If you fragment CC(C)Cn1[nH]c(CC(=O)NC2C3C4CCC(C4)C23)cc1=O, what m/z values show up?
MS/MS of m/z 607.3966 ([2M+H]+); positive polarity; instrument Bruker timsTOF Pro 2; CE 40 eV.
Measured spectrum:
intense (>30%)	304.203 [C17H26N3O2+]
moderate (5-30%)	286.193 [C17H24N3O+] 198.124 [C9H16N3O2+] 181.097 [C9H13N2O2+] 153.103 [C8H13N2O+] 124.112 [C8H14N+]
faint (<5%)	180.116
